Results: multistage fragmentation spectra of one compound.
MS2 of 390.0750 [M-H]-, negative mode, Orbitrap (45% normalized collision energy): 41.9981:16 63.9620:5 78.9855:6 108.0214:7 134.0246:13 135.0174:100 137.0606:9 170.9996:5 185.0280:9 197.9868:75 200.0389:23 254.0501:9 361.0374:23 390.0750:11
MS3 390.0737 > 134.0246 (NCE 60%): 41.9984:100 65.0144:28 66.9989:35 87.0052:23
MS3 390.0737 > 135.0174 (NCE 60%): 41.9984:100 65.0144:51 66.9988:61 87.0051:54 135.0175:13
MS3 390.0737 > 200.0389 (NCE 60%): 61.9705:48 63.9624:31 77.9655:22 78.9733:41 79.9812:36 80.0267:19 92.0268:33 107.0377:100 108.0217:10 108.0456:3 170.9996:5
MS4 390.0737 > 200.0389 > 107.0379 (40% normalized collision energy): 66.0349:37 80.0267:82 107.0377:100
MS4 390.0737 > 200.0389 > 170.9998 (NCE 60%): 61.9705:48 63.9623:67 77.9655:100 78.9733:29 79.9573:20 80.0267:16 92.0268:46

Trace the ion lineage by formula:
C15H15F3N3O4S- -(C11H13NO4S)-> C4H2F3N2-
C15H15F3N3O4S- -(C7H5F3N2O)-> C8H10NO3S- -(C2H5O2S)-> C6H5NO-
C15H15F3N3O4S- -(C7H5F3N2O)-> C8H10NO3S- -(C2H5)-> C6H5NO3S-
Question: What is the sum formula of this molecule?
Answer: C15H16F3N3O4S
Question: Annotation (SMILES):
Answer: CCOc1cccc(S(=O)(=O)NC(=O)C(C)n2ccc(C(F)(F)F)n2)c1
